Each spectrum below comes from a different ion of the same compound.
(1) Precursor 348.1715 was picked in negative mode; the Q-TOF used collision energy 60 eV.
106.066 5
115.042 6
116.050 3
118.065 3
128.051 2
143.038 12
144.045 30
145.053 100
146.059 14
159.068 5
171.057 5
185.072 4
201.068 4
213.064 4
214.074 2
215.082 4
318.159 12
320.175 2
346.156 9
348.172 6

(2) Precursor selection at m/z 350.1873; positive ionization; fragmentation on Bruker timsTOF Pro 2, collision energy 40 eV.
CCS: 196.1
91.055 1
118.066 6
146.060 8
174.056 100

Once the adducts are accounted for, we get 349.1788 from 348.1715 as [M-H]-, 349.1800 from 350.1873 as [M+H]+.
1. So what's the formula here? C21H23N3O2
2. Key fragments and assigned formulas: from the [M+H]+ precursor, 174.056 C10H8NO2+, 146.060 C9H8NO+, 118.066 C8H8N+
3. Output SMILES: C1(=O)CCc2cc(C(=O)N3CCN(c4cccc(C)c4)CC3)ccc2N1
